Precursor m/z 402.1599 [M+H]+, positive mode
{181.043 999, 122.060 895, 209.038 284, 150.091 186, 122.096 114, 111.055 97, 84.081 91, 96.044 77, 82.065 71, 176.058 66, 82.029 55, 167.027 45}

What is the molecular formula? C19H23N5O3S. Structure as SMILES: Cc1ccc(OCC2CCN(C(=O)CC3CSc4ncc(C)c(=O)n43)C2)nn1. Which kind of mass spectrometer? Orbitrap ID-X. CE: NCE 60%.
